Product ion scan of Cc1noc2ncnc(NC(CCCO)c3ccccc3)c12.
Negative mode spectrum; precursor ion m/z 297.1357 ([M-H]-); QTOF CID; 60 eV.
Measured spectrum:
M/Z: 91.0294 106.0401 119.0245 120.0201 147.0310 148.0385 161.0467 167.0617 209.0823 223.0620 235.0630 237.0784
Height: 6 19 7 20 42 29 44 6 47 21 6 100
Ion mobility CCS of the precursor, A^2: 169.7
